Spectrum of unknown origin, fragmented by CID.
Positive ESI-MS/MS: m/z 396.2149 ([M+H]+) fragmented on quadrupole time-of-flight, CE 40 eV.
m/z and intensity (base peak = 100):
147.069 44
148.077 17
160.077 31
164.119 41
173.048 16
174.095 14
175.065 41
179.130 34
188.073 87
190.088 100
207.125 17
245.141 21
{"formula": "C20H25N7O2", "groups": "amide, methoxy, benzene ring, piperidine", "smiles": "CCc1nc(C2CCN(C(=O)c3nnn(-c4ccc(OC)cc4)c3C)CC2)n[nH]1"}
